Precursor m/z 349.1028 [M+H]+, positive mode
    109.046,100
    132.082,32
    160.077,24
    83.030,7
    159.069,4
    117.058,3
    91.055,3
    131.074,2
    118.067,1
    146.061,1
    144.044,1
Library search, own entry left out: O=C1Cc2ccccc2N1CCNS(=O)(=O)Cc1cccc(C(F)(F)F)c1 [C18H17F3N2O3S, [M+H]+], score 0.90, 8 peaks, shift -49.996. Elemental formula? C17H17FN2O3S. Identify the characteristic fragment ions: 109.046 = fluorobenzyl. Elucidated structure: O=C1Cc2ccccc2N1CCNS(=O)(=O)Cc1cccc(F)c1. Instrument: Bruker timsTOF Pro 2. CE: 40 eV. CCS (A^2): 175.5.
